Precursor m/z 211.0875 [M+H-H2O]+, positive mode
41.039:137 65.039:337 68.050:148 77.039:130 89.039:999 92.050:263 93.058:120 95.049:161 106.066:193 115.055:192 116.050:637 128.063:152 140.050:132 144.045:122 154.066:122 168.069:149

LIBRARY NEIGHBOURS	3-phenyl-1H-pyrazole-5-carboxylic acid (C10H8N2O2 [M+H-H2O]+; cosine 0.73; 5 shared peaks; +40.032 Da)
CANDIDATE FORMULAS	C8H15F3N2S (-0.1 ppm), C10H13FN2O3 (-1.0 ppm), C13H12N2O2 (+4.0 ppm), C12H17ClO2 (-4.0 ppm); 8 CHNOPSFCl formulas within 5 ppm
FORMULA	C13H12N2O2
DIAGNOSTIC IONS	77.039 = phenyl
GROUPS	carboxylic acid, benzene ring, pyrazole
SMILES	O=C(O)c1ccccc1-n1ccc(C2CC2)n1
INSTRUMENT	Orbitrap ID-X
COLLISION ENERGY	NCE 60%
